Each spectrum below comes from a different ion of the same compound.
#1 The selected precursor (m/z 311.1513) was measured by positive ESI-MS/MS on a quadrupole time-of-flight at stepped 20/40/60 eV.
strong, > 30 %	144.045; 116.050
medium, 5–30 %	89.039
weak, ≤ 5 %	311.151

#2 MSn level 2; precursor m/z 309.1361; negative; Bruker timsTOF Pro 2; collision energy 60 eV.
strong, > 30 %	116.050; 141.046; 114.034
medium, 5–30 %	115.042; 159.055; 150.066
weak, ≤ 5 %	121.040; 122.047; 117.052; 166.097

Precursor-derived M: 310.1440 from 311.1513 as [M+H]+; 310.1434 from 309.1361 as [M-H]-.
{"formula": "C17H18N4O2", "fragments": "from the [M-H]- precursor, 159.055 C9H7N2O-, 141.046 C9H5N2-, 116.050 C8H6N-, 115.042 C8H5N-, 114.034 C8H4N-", "smiles": "Cc1noc(C2CCN(C(=O)c3cccc4cc[nH]c34)CC2)n1"}
